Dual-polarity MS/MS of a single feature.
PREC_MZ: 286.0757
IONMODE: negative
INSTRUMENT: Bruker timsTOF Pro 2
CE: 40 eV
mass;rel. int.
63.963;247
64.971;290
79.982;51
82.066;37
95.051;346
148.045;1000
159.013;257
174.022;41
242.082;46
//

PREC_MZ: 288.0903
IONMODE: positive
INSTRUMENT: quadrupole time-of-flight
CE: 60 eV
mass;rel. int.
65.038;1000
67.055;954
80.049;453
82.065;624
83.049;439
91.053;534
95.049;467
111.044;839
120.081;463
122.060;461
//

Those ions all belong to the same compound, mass 287.0830 from 286.0757 as [M-H]-, 287.0830 from 288.0903 as [M+H]+.
FORMULA	C12H17NO5S
FRAGMENTS	from the [M+H]+ precursor, 111.044 C6H7O2+, 95.049 C6H7O+, 82.065 C5H8N+, 67.055 C5H7+, 65.038 C5H5+
SMILES	Cc1cc(S(=O)(=O)N2CC(C)C(C(=O)O)C2)c(C)o1
